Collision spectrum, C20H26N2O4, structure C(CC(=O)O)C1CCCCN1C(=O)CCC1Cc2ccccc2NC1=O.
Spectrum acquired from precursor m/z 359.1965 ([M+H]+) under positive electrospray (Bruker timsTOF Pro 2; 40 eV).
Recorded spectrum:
|mass/charge|rel_int %|
|-----|-----|
|202.0866|25|
|174.0920|100|
|158.1182|15|
|158.0605|11|
|146.0969|4|
|146.0603|8|
|140.1074|10|
|132.0447|15|
Collision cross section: 185.6
